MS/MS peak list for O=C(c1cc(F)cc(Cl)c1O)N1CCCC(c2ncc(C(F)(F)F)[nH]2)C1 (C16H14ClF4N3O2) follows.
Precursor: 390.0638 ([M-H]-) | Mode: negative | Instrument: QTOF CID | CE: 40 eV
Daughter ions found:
# Strong, > 30 %
218.091
# Medium, 5–30 %
169.981
Collision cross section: 180.5
